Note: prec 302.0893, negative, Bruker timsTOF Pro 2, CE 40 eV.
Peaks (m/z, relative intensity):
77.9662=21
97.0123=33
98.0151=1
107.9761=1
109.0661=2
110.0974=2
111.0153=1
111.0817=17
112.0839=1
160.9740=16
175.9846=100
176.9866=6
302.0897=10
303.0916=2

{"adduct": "[M-H]-", "formula": "C13H21NO3S2", "smiles": "Cc1ccc(S(=O)(=O)NCC2(CO)CCCCC2)s1"}
